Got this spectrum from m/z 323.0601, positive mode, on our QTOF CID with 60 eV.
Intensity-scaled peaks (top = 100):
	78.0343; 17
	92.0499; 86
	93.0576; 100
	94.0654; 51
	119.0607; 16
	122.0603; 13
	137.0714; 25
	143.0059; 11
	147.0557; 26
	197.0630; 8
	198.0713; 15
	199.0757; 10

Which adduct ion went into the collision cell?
[M+H]+
Computed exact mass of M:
322.0520
Precursor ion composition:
C15H13ClFN2O3+
State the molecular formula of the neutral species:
C15H12ClFN2O3
Structure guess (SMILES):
Cc1ccc(C(=O)NC(C(=O)O)c2ccc(Cl)c(F)c2)cn1
Common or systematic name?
2-(4-chloro-3-fluorophenyl)-2-[(6-methylpyridin-3-yl)formamido]acetic acid
